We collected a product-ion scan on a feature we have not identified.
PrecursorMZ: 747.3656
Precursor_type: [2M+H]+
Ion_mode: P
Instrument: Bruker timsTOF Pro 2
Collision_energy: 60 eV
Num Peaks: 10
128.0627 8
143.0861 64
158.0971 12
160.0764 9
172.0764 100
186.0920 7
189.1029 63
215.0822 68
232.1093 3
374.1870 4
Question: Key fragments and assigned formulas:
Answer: 215.0822 C12H11N2O2+; 189.1029 C11H13N2O+; 172.0764 C11H10NO+; 158.0971 C11H12N+; 143.0861 C11H11+
Question: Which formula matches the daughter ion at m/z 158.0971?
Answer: C11H12N+
Question: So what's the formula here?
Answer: C23H23N3O2
Question: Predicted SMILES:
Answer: O=C(NCC1C2Cc3ccccc3C12)N1CCC2(C1)C(=O)Nc1ccccc12
